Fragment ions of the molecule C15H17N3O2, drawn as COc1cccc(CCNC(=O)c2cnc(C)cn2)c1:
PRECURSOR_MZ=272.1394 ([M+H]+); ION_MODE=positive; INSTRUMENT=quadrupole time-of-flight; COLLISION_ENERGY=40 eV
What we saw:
66.035 29
77.039 283 C6H5+
79.055 420 C6H7+
91.055 100 C7H7+
93.045 440 C5H5N2+
103.055 430 C8H7+
105.071 999 C8H9+
119.050 29 C8H7O+
120.058 233 C6H6N3+
121.041 29 C6H5N2O+
135.081 590 C9H11O+
